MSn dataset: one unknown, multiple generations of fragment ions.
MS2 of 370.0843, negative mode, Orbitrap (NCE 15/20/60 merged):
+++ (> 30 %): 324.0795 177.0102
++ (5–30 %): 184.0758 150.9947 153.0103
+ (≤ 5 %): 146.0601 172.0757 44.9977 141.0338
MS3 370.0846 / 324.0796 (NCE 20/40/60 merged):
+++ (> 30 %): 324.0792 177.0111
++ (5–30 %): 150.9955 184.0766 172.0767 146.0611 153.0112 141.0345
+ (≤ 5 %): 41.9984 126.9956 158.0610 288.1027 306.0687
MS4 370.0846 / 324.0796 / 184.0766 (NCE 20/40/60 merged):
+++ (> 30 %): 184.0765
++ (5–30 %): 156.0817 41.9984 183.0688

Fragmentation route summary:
C20H17ClNO4-, minus CH2O2 gives C19H15ClNO2-, minus C7H5ClO gives C12H10NO-
Question: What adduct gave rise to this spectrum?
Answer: [M+HCOO]-
Question: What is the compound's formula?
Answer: C19H16ClNO2
Question: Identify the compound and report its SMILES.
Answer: Cc1cccc(C)c1NC(=O)C1=Cc2cc(Cl)ccc2OC=C1
